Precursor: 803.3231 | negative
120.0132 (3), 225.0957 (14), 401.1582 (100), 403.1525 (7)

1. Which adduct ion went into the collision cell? [2M-H]-
2. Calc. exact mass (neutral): 402.1647
3. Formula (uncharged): C18H30N2O4S2
4. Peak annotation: 225.0957 C12H17O2S-, 120.0132 C3H6NO2S-
5. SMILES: Cc1cc(C(C)(C)C)cc(C)c1S(=O)(=O)N1CCC(NS(C)(=O)=O)CC1
6. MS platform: Bruker timsTOF Pro 2
7. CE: 60 eV
8. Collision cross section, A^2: 270.3
